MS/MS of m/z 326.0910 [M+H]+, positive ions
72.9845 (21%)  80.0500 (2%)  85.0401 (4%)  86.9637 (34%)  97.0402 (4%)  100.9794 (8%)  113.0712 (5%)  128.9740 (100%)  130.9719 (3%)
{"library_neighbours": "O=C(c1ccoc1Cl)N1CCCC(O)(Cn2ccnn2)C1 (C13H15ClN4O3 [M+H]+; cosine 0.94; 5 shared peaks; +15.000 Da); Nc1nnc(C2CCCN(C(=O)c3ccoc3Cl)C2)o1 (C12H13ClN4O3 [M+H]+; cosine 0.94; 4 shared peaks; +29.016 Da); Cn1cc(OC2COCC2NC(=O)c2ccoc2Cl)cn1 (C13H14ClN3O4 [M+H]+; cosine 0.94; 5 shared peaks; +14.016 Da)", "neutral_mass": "325.0829", "formula": "C14H16ClN3O4", "precursor_ion": "C14H17ClN3O4+", "fragments": "128.9740 C5H2ClO2+; 113.0712 C5H9N2O+; 100.9794 C4H2ClO+; 97.0402 C4H5N2O+; 85.0401 C3H5N2O+; 72.9845 C3H2Cl+", "name": "2-chloro-N-[(3S,4S)-4-[(1-ethyl-1H-pyrazol-4-yl)oxy]oxolan-3-yl]furan-3-carboxamide", "smiles": "CCn1cc(OC2COCC2NC(=O)c2ccoc2Cl)cn1", "instrument": "Bruker timsTOF Pro 2", "collision_energy": "60 eV", "ccs": "170.7"}
